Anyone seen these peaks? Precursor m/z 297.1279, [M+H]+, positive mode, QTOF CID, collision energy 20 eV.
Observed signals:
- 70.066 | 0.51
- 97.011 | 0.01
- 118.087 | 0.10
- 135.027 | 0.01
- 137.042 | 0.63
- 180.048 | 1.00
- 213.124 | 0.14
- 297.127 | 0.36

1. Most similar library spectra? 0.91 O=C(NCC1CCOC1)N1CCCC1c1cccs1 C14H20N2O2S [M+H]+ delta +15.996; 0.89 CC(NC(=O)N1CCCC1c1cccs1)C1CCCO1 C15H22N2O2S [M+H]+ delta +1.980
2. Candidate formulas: C14H20N2O3S (+3.9 ppm), C12H22F2N2S2 (+4.6 ppm), C17H16F4 (+6.1 ppm), C11H18F2N2O5 (+7.6 ppm); 35 CHNOPSFCl formulas within 10 ppm
3. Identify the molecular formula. C14H20N2O3S
4. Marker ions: 70.066 = pyrrolinium (proline/pyrrolidine immonium)
5. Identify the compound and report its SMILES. c1(C2CCCN2C(=O)NC2COCC2OC)cccs1
